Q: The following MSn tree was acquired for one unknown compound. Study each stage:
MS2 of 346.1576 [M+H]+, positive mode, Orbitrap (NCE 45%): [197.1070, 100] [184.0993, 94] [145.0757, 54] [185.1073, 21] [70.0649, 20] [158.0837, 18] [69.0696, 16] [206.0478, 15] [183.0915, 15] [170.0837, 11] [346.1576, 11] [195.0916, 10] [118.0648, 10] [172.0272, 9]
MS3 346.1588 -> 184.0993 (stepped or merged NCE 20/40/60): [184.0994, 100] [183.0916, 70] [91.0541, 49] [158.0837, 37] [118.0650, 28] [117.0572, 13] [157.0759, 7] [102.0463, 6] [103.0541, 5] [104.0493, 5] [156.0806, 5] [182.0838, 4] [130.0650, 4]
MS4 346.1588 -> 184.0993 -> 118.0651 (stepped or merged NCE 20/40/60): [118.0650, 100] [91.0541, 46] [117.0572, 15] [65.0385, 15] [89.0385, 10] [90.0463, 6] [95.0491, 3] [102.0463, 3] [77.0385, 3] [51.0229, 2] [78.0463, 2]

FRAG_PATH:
C18H24N3O2S+ -(C6H12NO2S)-> C12H12N2+
{"formula": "C18H23N3O2S", "smiles": "O=S(=O)(CCC1CC1)N1CCCC1c1ncc(-c2ccccc2)[nH]1"}
